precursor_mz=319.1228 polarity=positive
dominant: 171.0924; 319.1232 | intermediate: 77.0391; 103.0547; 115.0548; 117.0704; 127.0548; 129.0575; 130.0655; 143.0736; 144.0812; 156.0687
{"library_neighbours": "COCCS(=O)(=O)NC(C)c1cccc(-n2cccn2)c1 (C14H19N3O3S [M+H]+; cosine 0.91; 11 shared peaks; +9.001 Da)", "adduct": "[M+H]+", "formula": "C15H18N4O2S", "rdbe": "9", "groups": "nitrile; sulfonamide; benzene ring; pyrazole", "smiles": "CC(NS(=O)(=O)CCCC#N)c1cccc(-n2cccn2)c1", "name": "3-cyano-N-{1-[3-(1H-pyrazol-1-yl)phenyl]ethyl}propane-1-sulfonamide", "instrument": "Bruker timsTOF Pro 2", "collision_energy": "stepped 20/40/60 eV", "ccs": "166.9"}
